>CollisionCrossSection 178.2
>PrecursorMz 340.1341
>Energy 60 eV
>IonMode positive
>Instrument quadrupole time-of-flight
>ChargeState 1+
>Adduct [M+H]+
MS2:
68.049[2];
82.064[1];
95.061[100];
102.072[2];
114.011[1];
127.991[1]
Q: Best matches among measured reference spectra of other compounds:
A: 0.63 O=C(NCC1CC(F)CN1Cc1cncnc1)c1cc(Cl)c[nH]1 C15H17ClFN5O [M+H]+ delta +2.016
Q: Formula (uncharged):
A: C15H19ClFN5O
Q: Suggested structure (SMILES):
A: C(=O)(NCC1CC(F)CN1Cc1ccnn1C)c1cc(Cl)c[nH]1
